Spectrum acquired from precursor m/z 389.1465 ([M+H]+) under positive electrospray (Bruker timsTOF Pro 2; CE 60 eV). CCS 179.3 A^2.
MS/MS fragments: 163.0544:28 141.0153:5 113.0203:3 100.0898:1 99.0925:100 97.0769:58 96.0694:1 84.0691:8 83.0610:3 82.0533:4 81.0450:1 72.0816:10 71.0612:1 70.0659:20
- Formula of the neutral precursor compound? C16H22F2N4O3S
- List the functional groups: amide, tertiary amine, sulfonamide, benzene ring, piperazine, aryl fluoride
- Can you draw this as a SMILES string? CN1CCN(S(=O)(=O)N2CCN(C(=O)c3cc(F)ccc3F)CC2)CC1
